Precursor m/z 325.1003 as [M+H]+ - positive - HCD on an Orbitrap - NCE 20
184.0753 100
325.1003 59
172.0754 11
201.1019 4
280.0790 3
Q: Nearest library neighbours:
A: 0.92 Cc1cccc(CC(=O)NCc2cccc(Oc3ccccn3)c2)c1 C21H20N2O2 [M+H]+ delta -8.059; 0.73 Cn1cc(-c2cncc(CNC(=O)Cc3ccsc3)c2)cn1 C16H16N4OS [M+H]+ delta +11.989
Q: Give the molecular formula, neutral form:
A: C18H16N2O2S
Q: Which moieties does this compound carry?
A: amide, benzene ring, pyridine, thiophene
Q: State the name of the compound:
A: N-[(2-PHENOXYPYRIDIN-3-YL)METHYL]-2-(THIOPHEN-3-YL)ACETAMIDE
Q: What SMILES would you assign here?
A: O=C(Cc1ccsc1)NCc1cccnc1Oc1ccccc1
